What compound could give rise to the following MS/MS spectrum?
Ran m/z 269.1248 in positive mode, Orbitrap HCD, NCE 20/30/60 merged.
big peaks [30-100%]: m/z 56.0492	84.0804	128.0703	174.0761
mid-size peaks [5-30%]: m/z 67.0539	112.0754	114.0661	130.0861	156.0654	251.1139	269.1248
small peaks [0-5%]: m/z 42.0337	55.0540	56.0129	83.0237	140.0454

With [M+H]+ as the ion type, we get M = 269.1248 - 1.0073 = 268.1175.
8 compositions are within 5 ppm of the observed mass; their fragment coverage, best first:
C11H16N4O4 +1.4 ppm, 100%
C8H17FN4O5 -2.9 ppm, 95%
C9H21N2O5P -4.8 ppm, 86%
C9H18F2N4OS +2.2 ppm, 67%
Highest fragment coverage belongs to C11H16N4O4, which deviates by +1.4 ppm and has RDBE 6.
Product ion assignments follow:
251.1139 C11H15N4O3+, loss of water (H2O)
156.0654 C7H10NO3+, loss of C4H7N3O
130.0861 C6H12NO2+, loss of C5H5N3O2
128.0703 C6H10NO2+, loss of C5H7N3O2
114.0661 C4H8N3O+, loss of C7H9NO3
112.0754 C6H10NO+, loss of C5H7N3O3
84.0804 C5H10N+, loss of C6H7N3O4; tetrahydropyridinium (piperidine type)
67.0539 C5H7+, loss of C6H10N4O4
56.0492 C3H6N+, loss of C8H11N3O4
Structure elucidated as Cc1noc(CNC(=O)N2CCCC(C(=O)O)C2)n1; its formula is C11H16N4O4.
